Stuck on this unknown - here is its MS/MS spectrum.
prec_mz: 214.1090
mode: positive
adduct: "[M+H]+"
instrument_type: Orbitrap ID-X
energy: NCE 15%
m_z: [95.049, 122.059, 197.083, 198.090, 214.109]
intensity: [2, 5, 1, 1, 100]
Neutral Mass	213.1014
Precursor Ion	C11H12N5+
Fragments	122.059 C5H6N4+
Formula	C11H11N5
Rdbe	9
Class	Organoheterocyclic compounds > Pyridines and derivatives > Aminopyridines and derivatives
Groups	benzene ring; pyridine
Smiles	Nc1ccc(N=Nc2ccccc2)c(N)n1
Name	phenazopyridine
